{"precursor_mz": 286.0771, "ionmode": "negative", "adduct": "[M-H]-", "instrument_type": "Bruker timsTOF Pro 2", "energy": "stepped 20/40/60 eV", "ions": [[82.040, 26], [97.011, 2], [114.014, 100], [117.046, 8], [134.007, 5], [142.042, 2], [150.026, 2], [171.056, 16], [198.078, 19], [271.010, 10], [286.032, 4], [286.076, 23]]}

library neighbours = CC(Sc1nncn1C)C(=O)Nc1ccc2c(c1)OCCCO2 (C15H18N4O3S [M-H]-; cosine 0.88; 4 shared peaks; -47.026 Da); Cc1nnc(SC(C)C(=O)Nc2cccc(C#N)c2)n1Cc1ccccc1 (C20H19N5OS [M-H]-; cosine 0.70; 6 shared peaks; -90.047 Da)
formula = C13H13N5OS
fragments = 171.056 C10H7N2O-, 114.014 C3H4N3S-, 82.040 C3H4N3-
smiles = CC(Sc1nncn1C)C(=O)Nc1ccc(C#N)cc1
